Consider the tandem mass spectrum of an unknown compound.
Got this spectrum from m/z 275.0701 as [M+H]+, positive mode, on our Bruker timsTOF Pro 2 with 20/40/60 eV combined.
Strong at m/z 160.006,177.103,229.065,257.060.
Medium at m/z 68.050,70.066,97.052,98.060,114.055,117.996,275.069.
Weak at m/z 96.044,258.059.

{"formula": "C10H14N2O5S", "smiles": "Cc1noc(C)c1S(=O)(=O)N1CCC(C(=O)O)C1"}
